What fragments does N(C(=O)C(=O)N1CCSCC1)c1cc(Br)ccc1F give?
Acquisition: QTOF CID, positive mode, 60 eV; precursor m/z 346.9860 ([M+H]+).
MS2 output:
Tall at m/z 61.0106 [C2H5S+]; 70.0288 [C3H4NO+]; 87.0268 [C4H7S+]; 89.0392; 102.0003 [C3H4NOS+]; 130.0324 [C5H8NOS+]; 206.9198.
Medium at m/z 85.0103 [C4H5S+]; 124.0073; 162.9354; 202.9221; 205.9305.
CCS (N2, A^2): 166.4
